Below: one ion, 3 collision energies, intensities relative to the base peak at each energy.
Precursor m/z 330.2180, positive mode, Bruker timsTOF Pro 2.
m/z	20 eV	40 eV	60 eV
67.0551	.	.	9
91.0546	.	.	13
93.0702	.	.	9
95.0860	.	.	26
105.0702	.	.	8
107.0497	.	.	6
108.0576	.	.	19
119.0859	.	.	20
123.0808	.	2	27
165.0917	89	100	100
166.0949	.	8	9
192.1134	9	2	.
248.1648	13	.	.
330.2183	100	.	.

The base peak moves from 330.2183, C19H28N3O2+, at the lowest energy to 165.0917, C10H13O2+, at the highest.
PRECURSOR_TYPE:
[M+H]+
Peak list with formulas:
248.1648 C15H22NO2+; 165.0917 C10H13O2+; 123.0808 C8H11O+; 119.0859 C9H11+; 95.0860 C7H11+; 91.0546 C7H7+
Which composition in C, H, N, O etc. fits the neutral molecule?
C19H27N3O2
Q: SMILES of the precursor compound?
c1(C)cnn(C2CCCN(C(=O)c3cc(C(C)(C)C)oc3C)C2)c1
Compound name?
1-(5-tert-butyl-2-methylfuran-3-carbonyl)-3-(4-methyl-1H-pyrazol-1-yl)piperidine
